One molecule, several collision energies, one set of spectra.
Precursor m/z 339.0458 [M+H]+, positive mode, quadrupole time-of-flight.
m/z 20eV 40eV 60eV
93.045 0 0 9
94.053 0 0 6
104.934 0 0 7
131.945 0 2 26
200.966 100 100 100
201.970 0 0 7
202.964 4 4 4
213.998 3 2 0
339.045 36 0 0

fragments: 200.966 C6H6BrN2O+
formula: C13H15BrN4O2
smiles: COc1ccc(N(C)C(=O)c2nn(C)c(C)c2Br)nc1
name: 4-bromo-N-(5-methoxypyridin-2-yl)-N,1,5-trimethyl-1H-pyrazole-3-carboxamide
